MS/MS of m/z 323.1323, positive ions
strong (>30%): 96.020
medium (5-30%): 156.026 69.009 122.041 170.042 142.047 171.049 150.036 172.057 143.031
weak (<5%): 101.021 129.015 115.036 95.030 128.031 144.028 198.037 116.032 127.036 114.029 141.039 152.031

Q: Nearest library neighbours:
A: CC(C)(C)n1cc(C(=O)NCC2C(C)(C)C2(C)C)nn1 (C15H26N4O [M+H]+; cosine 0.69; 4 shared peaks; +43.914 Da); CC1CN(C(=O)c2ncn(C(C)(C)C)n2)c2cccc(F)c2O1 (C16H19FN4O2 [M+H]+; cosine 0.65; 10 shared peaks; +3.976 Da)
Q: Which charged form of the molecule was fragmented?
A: [M+H]+
Q: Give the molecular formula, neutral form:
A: C15H16F2N4O2
Q: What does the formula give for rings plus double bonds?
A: 9
Q: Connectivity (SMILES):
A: CC(C)(C)n1cnc(C(=O)N2CCOc3c2ccc(F)c3F)n1
Q: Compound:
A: 4-(1-tert-butyl-1H-1,2,4-triazole-3-carbonyl)-7,8-difluoro-3,4-dihydro-2H-1,4-benzoxazine
Q: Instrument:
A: Bruker timsTOF Pro 2
Q: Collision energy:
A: 60 eV
Q: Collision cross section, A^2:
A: 173.6
